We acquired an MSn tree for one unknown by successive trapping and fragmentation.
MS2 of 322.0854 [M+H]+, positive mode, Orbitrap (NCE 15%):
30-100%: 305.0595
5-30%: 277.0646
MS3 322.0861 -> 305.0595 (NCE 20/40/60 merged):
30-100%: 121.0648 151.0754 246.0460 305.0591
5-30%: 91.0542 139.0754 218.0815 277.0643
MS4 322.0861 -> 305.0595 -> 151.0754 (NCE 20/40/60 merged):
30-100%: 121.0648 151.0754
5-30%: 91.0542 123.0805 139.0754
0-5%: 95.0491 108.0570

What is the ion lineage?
C14H16N3O4S+ -(H3N)-> C14H13N2O4S+
{"formula": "C14H15N3O4S", "class": "Pyrimidines and pyrimidine derivatives", "smiles": "C(N)(=O)Cn1c(-c2cc(OC)ccc2OC)cc(=O)[nH]c1=S"}
